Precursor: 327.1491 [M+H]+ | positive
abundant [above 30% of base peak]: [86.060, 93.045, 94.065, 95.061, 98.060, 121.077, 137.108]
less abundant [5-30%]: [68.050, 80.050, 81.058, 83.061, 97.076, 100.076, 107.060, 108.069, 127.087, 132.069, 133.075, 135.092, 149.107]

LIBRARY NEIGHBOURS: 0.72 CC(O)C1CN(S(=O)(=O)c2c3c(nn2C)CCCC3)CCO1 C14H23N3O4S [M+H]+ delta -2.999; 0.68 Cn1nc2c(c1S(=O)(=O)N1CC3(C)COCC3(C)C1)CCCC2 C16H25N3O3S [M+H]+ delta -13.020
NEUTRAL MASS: 326.1413
CANDIDATE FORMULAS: C14H22N4O3S (+1.7 ppm), C14H22F4N2S (-6.6 ppm), C9H20F2N8OS (-9.4 ppm), C10H24ClN6O2P (+9.6 ppm); 44 CHNOPSFCl formulas within 10 ppm
FORMULA: C14H22N4O3S
PRECURSOR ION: C14H23N4O3S+
FRAGMENTS: 137.108 C8H13N2+; 135.092 C8H11N2+; 121.077 C7H9N2+; 98.060 C5H8NO+; 95.061 C5H7N2+; 94.065 C6H8N+; 93.045 C5H5N2+; 86.060 C4H8NO+
GROUPS: secondary amine, sulfonamide, morpholine, pyrrolidine, pyrazole
SMILES: Cn1nc2c(c1S(=O)(=O)N1CCOC3CNCC31)CCCC2
INSTRUMENT: Bruker timsTOF Pro 2
COLLISION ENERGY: 60 eV
CCS: 180.5
